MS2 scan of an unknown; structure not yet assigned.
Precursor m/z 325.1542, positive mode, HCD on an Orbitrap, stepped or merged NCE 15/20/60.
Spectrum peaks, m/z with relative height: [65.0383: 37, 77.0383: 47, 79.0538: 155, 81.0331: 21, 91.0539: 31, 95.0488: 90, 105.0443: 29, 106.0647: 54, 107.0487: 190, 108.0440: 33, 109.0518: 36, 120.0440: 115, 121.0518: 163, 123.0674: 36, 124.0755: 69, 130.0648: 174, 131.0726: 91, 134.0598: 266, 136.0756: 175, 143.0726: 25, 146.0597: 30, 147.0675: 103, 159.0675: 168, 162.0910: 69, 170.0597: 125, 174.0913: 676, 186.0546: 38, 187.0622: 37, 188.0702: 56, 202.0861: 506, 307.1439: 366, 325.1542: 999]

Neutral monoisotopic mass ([M+H]+): 325.1542 - 1.0073 = 324.1469 Da
5 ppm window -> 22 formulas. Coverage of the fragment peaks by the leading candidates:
C19H20N2O3 -1.4 ppm, 100%
C12H20N8OS -3.6 ppm, 99%
C16H21FN2O4 -5.0 ppm, 96%
Tie-break: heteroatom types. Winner C19H20N2O3 (-1.4 ppm, RDBE 11); runner-up C12H20N8OS needs more element kinds.
Major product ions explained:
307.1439 C19H19N2O2+, loss of water (H2O)
202.0861 C12H12NO2+, loss of C7H9NO
174.0913 C11H12NO+, loss of C8H9NO2
134.0598 C8H8NO+, loss of C11H13NO2
107.0487 C7H7O+, loss of C12H14N2O2
Compound: COc1ccccc1NC1C=CC(=O)C1Nc1ccccc1OC; Formula: C19H20N2O3
